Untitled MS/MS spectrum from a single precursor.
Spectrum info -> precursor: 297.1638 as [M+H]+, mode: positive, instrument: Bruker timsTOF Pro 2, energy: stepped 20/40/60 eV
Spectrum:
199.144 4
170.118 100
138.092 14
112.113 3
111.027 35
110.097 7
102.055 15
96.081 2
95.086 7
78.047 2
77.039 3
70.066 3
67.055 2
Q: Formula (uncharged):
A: C15H24N2O2S
Q: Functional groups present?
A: methoxy; urea; thiophene
Q: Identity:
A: 4-(methoxymethyl)-N-[(5-methylthiophen-2-yl)methyl]azepane-1-carboxamide
Q: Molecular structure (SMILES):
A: O=C(NCc1ccc(C)s1)N1CCCC(COC)CC1
